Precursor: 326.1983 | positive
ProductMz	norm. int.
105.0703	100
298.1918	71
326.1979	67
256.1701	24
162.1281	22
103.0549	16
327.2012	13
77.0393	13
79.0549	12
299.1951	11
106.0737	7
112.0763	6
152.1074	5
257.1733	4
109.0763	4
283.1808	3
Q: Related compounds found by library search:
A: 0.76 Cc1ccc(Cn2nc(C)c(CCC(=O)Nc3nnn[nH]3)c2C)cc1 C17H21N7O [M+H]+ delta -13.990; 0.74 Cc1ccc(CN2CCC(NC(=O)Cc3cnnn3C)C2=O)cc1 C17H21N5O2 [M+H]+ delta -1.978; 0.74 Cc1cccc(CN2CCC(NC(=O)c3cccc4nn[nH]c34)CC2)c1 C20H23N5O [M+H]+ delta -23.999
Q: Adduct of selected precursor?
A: [M+H]+
Q: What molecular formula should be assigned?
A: C18H23N5O
Q: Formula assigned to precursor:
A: C18H24N5O+
Q: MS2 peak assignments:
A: 256.1701 C17H22NO+; 162.1281 C11H16N+; 152.1074 C9H14NO+; 112.0763 C6H10NO+; 105.0703 C8H9+; 103.0549 C8H7+; 79.0549 C6H7+; 77.0393 C6H5+
Q: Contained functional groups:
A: amide, benzene ring
Q: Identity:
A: N-cyclopropyl-N-(2-phenylethyl)-5H,6H,7H,8H,9H-[1,2,3,4]tetrazolo[1,5-a]azepine-7-carboxamide
Q: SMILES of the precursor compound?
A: O=C(C1CCc2nnnn2CC1)N(CCc1ccccc1)C1CC1
Q: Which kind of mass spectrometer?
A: Bruker timsTOF Pro 2
Q: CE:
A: 20/40/60 eV combined
Q: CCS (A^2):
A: 169.3
